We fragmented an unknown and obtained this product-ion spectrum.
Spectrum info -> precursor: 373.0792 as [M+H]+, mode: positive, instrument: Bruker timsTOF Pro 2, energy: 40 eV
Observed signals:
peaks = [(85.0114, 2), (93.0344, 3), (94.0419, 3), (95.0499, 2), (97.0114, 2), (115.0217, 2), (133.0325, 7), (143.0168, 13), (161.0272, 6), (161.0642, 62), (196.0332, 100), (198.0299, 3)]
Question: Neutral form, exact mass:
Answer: 372.0711
Question: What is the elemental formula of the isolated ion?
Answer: C16H19ClFN2O3S+
Question: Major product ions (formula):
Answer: 196.0332 C10H8ClFN+; 133.0325 C5H9O2S+
Question: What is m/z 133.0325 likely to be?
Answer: C5H9O2S+
Question: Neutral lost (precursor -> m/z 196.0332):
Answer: C6H11NO3S
Question: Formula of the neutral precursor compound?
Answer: C16H18ClFN2O3S
Question: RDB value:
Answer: 8
Question: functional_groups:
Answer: amide; benzene ring; indole; aryl fluoride; aryl chloride
Question: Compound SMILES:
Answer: O=C(NCCc1c[nH]c2cc(F)c(Cl)cc12)C1CCCS(=O)(=O)C1
Question: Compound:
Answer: N-[2-(5-chloro-6-fluoro-1H-indol-3-yl)ethyl]-1,1-dioxo-1lambda6-thiane-3-carboxamide
